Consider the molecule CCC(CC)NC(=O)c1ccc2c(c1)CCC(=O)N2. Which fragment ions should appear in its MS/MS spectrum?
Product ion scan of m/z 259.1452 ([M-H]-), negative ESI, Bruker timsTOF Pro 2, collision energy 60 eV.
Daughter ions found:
(215.083,4) / (171.057,3) / (156.033,4) / (146.061,22) /
(145.053,100) / (144.045,48) / (131.039,4) / (116.050,14)
Collision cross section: 172.8
